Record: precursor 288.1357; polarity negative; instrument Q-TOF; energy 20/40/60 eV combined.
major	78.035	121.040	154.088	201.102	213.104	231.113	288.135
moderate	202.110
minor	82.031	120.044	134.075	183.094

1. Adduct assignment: [M-H]-
2. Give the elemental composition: C15H19N3O3
3. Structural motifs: amide, pyridine, pyrrolidine
4. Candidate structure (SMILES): CNC(=O)C12CCOCC1CN(C(=O)c1ccncc1)C2
